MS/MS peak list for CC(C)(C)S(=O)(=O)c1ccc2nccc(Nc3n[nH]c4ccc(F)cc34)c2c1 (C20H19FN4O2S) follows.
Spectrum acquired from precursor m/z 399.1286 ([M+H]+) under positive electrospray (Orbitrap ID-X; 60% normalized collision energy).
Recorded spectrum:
m/z 129.057 46, 249.082 53, 276.081 21, 277.089 417 <C16H10FN4+>, 278.096 1000, 279.104 21 <C16H12FN4+>, 307.045 32, 310.087 68, 343.066 31 <C16H12FN4O2S+>.
